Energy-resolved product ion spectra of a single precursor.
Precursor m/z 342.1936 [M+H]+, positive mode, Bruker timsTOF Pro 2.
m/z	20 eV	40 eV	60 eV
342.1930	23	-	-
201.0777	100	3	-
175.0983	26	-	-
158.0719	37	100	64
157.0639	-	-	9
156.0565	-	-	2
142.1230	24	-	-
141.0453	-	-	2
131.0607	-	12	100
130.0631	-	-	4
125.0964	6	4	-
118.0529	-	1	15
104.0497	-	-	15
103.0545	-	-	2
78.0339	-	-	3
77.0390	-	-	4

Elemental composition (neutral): C18H23N5O2
Inferred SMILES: CC1(C)C(NC(=O)NCc2cccnc2-n2cccn2)C2CCOC21
